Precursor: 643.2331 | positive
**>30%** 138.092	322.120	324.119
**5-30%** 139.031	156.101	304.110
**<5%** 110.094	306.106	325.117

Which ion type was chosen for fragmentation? [2M+H]+
What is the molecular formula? C17H20ClNO3
Which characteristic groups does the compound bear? carboxylic acid, amide, benzene ring, piperidine, aryl chloride
Annotated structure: O=C(O)C1CC12CCN(C(=O)CCc1ccccc1Cl)CC2
MS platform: Bruker timsTOF Pro 2
Which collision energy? 20/40/60 eV combined
Collision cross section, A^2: 243.0
